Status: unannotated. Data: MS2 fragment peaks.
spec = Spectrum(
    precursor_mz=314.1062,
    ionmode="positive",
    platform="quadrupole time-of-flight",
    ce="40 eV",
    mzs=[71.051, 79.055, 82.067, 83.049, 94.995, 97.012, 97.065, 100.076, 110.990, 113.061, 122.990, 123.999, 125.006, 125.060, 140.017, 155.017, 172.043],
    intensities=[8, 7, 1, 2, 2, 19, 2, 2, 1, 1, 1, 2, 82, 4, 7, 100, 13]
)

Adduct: [M+H]+
What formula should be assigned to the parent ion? C14H20NO5S+
Formula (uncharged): C14H19NO5S
Note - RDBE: 6
Detected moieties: carboxylic acid; amide; methoxy; thiophene
Inferred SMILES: COCc1csc(C(=O)NC2(CC(=O)O)CCOCC2)c1
